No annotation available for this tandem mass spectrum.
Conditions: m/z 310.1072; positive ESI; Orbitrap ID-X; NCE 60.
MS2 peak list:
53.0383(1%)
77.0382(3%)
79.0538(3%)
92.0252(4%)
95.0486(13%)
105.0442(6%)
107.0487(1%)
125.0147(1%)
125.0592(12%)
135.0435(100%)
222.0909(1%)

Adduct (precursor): [M+H]+. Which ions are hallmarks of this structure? 135.0435 = methylenedioxybenzyl or methoxybenzoyl; 77.0382 = phenyl. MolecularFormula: C18H15NO4. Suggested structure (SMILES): COc1ccc(C(=O)Oc2cc(=O)n(C)c3ccccc23)cc1.
